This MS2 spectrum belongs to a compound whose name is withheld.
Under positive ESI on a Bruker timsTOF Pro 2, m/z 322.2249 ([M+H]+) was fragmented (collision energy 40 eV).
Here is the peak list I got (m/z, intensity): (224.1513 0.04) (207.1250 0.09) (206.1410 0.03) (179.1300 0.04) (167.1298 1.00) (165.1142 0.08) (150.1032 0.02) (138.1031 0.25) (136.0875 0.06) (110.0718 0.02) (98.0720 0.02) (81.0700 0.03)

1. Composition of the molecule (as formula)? C16H27N5O2
2. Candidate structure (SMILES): Cc1nc(C2CCCN(C(=O)CNC(=O)CCC(C)C)C2)n[nH]1
